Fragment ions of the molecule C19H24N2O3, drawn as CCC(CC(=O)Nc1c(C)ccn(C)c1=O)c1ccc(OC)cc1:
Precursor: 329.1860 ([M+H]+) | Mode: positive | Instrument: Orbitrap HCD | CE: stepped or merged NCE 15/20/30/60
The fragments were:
- [94.065, 0.03] (C6H8N+)
- [121.065, 0.24] (C8H9O+)
- [124.063, 0.03] (C6H8N2O+)
- [139.086, 1.00] (C7H11N2O+)
- [149.096, 0.06] (C10H13O+)
- [311.176, 0.04] (C19H23N2O2+)
- [329.186, 0.06] (C19H25N2O3+)
